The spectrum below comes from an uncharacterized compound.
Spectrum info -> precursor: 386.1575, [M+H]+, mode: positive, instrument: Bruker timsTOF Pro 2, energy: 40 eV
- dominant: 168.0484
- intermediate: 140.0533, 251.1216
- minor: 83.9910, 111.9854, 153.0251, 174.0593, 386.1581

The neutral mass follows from [M+H]+ as 386.1575 - 1.0073 = 385.1502 Da.
formula_candidates=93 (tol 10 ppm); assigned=C17H27N3O3S2; error=+2.2 ppm; rdbe=6
Which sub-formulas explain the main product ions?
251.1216 C13H19N2OS+, loss of C4H9NO2S
168.0484 C8H10NOS+, loss of C9H18N2O2S
140.0533 C7H10NS+, loss of C10H18N2O3S
Our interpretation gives 4-[1-(2-tert-butyl-1,3-thiazole-5-carbonyl)piperidin-4-yl]-1lambda6-thiomorpholine-1,1-dione (C17H27N3O3S2): CC(C)(C)c1ncc(C(=O)N2CCC(N3CCS(=O)(=O)CC3)CC2)s1
